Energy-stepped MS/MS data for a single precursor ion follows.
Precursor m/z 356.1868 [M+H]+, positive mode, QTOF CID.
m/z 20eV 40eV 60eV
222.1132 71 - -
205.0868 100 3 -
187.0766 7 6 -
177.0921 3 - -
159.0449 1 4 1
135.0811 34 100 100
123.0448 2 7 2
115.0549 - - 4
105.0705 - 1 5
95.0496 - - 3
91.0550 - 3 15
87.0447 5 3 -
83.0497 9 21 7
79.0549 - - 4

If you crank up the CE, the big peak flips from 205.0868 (C12H13O3+) to 135.0811 (C9H11O+).
Q: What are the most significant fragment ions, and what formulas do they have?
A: 222.1132 C12H16NO3+, 205.0868 C12H13O3+, 135.0811 C9H11O+, 91.0550 C7H7+, 83.0497 C5H7O+
Q: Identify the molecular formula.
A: C21H25NO4
Q: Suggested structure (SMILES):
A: Cc1cc(CNC(=O)c2ccccc2OCC2CCCO2)cc(C)c1O
